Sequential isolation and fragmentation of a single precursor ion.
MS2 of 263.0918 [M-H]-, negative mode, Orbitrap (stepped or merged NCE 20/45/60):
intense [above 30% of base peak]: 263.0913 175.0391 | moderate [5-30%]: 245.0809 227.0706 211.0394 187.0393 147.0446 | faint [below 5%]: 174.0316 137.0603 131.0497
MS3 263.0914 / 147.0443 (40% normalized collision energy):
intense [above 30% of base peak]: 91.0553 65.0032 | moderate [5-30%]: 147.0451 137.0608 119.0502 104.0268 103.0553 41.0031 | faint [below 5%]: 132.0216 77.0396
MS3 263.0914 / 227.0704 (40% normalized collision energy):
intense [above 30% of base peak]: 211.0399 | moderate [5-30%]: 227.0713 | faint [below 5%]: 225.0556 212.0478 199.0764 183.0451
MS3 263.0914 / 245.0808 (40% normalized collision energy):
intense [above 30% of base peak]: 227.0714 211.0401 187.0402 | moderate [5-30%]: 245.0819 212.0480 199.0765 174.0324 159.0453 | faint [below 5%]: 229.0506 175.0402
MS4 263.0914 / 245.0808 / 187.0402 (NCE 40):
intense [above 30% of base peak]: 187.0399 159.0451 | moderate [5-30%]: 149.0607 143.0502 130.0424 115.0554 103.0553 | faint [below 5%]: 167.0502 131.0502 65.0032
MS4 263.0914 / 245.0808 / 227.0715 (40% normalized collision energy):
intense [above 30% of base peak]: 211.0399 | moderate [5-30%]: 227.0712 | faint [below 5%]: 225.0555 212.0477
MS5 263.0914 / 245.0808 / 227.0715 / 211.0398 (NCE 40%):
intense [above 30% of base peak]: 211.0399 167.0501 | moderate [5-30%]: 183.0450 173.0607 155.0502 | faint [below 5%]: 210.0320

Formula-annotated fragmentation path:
C14H15O5-, minus C5H8O3 gives C9H7O2-
C14H15O5-, minus H4O2 gives C14H11O3-
C14H15O5-, minus H2O gives C14H13O4-, minus C3H6O gives C11H7O3-
C14H15O5-, minus H2O gives C14H13O4-, minus H2O gives C14H11O3-, minus CH4 gives C13H7O3-
Q: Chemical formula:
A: C14H16O5
Q: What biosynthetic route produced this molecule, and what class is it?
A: Shikimates and Phenylpropanoids > Coumarins
Q: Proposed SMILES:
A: c1cc2cc(CC(O)C(C)(C)O)c(O)cc2oc1=O
Q: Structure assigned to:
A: (+)-Peusedanol
Q: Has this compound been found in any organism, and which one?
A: Peucedanum japonicum
